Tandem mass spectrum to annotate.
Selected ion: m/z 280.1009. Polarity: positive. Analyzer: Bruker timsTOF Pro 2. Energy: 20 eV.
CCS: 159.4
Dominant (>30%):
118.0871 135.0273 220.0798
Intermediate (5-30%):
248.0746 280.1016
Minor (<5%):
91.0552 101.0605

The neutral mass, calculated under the [M+H]+ assumption, is 280.1009 - 1.0073 = 279.0936 Da.
There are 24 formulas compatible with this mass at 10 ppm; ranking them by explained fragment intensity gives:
C14H17NO3S +2.5 ppm, 100%
C8H18N5O2PS +6.2 ppm, 100%
C7H14FN7O2S +8.1 ppm, 100%
Result: C14H17NO3S (+2.5 ppm, RDBE 7). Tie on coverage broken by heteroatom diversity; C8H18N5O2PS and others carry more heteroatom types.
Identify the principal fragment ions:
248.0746 C13H14NO2S+, loss of methanol (CH4O)
220.0798 C12H14NOS+, loss of C2H4O2
135.0273 C8H7S+, loss of C6H11NO3
118.0871 C5H12NO2+, loss of C9H6OS
Verdict: COC(=O)C(C)(C)NC(=O)C1Cc2ccccc2S1 (formula C14H17NO3S).
